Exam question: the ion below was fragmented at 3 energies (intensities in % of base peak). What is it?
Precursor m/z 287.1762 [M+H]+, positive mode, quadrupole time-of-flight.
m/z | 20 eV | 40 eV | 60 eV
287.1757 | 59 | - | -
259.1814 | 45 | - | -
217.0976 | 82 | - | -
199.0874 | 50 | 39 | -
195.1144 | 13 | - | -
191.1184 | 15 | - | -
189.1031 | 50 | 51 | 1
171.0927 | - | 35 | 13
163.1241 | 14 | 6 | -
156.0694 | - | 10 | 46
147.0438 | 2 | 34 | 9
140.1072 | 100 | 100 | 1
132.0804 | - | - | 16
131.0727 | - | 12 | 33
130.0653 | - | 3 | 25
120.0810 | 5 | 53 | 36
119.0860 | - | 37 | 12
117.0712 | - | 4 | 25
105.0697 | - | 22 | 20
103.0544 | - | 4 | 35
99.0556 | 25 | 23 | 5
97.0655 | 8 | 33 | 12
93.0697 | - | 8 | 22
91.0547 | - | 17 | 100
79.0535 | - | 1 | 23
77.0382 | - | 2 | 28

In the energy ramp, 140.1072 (C8H14NO+) starts as the base peak and 91.0547 (C7H7+) ends as it.
Q: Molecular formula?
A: C17H22N2O2
Q: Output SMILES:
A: Cc1cccc(C2C(=O)NCCN2C(=O)CC2(C)CC2)c1
